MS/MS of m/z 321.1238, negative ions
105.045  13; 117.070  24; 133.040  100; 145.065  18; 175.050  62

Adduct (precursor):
[M-H]-
Mass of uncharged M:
322.1317
Candidate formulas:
C15H22F3O2P (+0.4 ppm), C9H16F2N8O3 (-0.8 ppm), C19H18N2O3 (-2.1 ppm), C10H20FN6O3P (-2.4 ppm), C12H15FN8O2 (+2.7 ppm); 25 CHNOPSFCl formulas within 5 ppm
Assigned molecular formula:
C19H18N2O3
Sum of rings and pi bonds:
12
Identify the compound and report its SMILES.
CC(=O)Nc1ccc(NC(=O)c2oc3ccc(C)cc3c2C)cc1
Which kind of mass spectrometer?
Orbitrap ID-X
CE:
NCE 60
